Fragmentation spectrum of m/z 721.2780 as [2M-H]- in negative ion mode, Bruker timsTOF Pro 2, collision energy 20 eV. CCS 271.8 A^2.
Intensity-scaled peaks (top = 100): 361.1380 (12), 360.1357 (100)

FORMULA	C21H19N3O3
